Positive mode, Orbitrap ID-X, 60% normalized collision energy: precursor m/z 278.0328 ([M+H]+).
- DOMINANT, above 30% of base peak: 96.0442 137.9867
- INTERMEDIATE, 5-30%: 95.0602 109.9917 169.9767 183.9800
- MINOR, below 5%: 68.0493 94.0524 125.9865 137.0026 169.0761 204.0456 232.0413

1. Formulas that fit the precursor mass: C12H8ClN3O3 (+0.4 ppm), C10H10ClF2N3S (+1.2 ppm), C13H3F4N3 (-2.8 ppm), C8H9FN3O5P (-3.1 ppm), C8H12ClF3NO2P (+3.2 ppm); 20 CHNOPSFCl formulas within 5 ppm
2. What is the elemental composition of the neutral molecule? C12H8ClN3O3
3. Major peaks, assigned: 183.9800 C7H3ClNO3+, 137.9867 C7H3ClO+, 109.9917 C6H3Cl+, 96.0442 C5H6NO+, 95.0602 C5H7N2+
4. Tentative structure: O=C(Nc1ccncc1)c1cc([N+](=O)[O-])ccc1Cl
